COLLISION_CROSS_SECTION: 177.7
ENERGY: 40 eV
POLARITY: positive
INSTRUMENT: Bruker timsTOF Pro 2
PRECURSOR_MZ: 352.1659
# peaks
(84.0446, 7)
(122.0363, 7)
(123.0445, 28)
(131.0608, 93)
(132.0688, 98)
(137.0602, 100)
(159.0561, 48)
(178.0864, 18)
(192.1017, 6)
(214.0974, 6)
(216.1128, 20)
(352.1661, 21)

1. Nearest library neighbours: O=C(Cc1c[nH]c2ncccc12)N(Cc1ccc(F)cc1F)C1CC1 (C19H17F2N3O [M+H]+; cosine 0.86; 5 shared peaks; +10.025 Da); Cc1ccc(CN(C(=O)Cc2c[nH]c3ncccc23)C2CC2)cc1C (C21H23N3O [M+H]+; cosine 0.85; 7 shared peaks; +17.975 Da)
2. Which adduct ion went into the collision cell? [M+H]+
3. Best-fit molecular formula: C20H21N3O3
4. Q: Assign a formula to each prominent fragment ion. 137.0602 C8H9O2+; 132.0688 C8H8N2+; 131.0608 C8H7N2+
5. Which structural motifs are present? amide, phenol, methoxy, benzene ring, pyridine
6. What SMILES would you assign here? COc1cc(CN(C(=O)Cc2c[nH]c3ncccc23)C2CC2)ccc1O
7. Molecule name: N-cyclopropyl-N-[(4-hydroxy-3-methoxyphenyl)methyl]-2-{1H-pyrrolo[2,3-b]pyridin-3-yl}acetamide
